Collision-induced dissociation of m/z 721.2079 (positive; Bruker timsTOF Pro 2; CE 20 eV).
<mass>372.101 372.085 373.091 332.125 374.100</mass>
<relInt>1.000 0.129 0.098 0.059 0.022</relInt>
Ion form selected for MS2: [2M+Na]+
State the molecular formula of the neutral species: C16H19N3O4S
